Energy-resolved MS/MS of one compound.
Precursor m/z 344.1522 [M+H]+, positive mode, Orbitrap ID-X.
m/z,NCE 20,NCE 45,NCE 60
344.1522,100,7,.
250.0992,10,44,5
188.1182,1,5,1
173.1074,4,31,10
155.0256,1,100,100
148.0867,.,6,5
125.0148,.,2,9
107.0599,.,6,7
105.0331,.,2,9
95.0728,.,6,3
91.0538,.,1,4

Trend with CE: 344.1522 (C19H23ClN3O+) dominant early, 155.0256 (C8H8ClO+) dominant late.
Product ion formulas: 250.0992 C14H17ClNO+, 173.1074 C11H13N2+, 155.0256 C8H8ClO+
Which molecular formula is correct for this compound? C19H22ClN3O
Name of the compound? 2-{1-[(2-chloro-3-methoxyphenyl)methyl]-octahydropyrrolo[2,3-c]pyrrol-5-yl}pyridine
Propose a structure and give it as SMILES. COc1cccc(CN2CCC3CN(c4ccccn4)CC32)c1Cl
